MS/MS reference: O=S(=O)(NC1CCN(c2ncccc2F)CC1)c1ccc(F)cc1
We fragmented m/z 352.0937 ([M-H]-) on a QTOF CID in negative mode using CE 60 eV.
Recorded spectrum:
{77.964, 91} NO2S-
{78.972, 116} HNO2S-
{79.980, 140} H2NO2S-
{95.029, 645}
{109.044, 61}
{110.040, 745}
{111.023, 84}
{111.035, 295} C5H4FN2-
{117.044, 129} C7H5N2-
{134.040, 177}
{136.056, 201}
{139.065, 61}
{158.992, 999} C6H4FO2S-
{174.003, 548} C6H5FNO2S-
{174.104, 102} C10H12N3-
{200.019, 520} C8H7FNO2S-
